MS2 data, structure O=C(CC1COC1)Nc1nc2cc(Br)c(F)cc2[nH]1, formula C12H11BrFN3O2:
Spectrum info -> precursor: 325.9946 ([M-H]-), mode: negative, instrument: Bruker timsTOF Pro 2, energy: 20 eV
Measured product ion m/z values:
mz,intensity
325.995,632
282.005,451
239.958,275
227.958,999
226.950,68
78.919,26
